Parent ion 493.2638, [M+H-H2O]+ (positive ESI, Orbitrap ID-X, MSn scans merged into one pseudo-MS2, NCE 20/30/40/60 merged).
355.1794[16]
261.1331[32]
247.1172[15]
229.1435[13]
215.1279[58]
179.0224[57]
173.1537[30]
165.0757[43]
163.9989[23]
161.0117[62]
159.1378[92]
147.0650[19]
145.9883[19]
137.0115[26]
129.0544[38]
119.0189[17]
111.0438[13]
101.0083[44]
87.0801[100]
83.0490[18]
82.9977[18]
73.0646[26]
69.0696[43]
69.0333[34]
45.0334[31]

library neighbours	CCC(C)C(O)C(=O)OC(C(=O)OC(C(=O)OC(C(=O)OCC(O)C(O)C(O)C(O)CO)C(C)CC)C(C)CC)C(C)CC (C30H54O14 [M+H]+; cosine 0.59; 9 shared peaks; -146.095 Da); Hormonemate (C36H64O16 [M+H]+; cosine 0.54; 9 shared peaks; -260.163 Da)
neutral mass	510.2676
formula	C23H42O12
class	Depsipeptides
smiles	CCC(C)C(O)C(=O)OC(C(=O)OC(C(=O)OCC(O)C(O)C(O)C(O)CO)C(C)CC)C(C)C
